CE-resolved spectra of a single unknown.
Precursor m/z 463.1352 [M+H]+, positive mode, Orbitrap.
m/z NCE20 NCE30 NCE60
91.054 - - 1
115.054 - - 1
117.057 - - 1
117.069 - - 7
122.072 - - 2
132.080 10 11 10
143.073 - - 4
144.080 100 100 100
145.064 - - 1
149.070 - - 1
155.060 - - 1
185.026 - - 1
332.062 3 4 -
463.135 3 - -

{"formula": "C22H26N2O5S2", "smiles": "c1[nH]c2ccccc2c1CCNC1CS(=O)(=O)CC1S(=O)(=O)c1ccc(OC)c(C)c1"}
